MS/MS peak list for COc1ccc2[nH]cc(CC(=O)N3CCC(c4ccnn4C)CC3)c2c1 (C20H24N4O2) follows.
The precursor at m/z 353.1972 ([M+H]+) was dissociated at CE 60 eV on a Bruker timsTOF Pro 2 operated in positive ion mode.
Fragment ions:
160.0767 / 100 (C10H10NO+)
145.0531 / 87
117.0582 / 49 (C8H7N+)
84.0820 / 7 (C5H10N+)
95.0612 / 6 (C5H7N2+)
166.1352 / 5 (C9H16N3+)
121.0767 / 4 (C7H9N2+)
90.0470 / 4
Collision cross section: 175.9
